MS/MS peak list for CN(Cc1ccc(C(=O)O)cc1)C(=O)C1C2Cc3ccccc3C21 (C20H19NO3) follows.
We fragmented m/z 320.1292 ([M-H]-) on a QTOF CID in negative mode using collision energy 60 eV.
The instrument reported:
major [above 30% of base peak] at m/z 186.093 [C12H12NO-], 129.071 [C10H9-], 127.056 [C10H7-].
moderate [5-30%] at m/z 184.076 [C12H10NO-], 155.050 [C11H7O-], 131.040, 118.066 [C8H8N-], 115.055 [C9H7-], 90.049 [C7H6-], 77.040 [C6H5-].
minor [below 5%] at m/z 119.049 [C8H7O-], 93.036 [C6H5O-], 77.045.
Collision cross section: 185.9
